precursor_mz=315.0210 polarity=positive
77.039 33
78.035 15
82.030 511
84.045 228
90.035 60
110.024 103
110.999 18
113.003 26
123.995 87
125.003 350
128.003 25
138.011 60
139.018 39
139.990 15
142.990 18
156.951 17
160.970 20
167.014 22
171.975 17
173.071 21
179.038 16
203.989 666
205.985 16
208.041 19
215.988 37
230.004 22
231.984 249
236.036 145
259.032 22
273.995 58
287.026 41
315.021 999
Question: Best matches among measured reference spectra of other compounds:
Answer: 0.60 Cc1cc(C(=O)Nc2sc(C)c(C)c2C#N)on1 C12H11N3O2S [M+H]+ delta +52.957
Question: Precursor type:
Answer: [M+H]+
Question: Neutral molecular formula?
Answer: C12H11ClN2O4S
Question: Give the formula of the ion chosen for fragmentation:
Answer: C12H12ClN2O4S+
Question: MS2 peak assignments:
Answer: 231.984 C8H7ClNO3S+, 203.989 C7H7ClNO2S+, 110.024 C5H4NO2+, 84.045 C4H6NO+, 82.030 C4H4NO+
Question: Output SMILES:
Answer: Cc1cc(C(=O)Nc2ccc(Cl)c(S(C)(=O)=O)c2)on1
Question: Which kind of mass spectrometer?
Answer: Bruker timsTOF Pro 2
Question: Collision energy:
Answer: stepped 20/40/60 eV
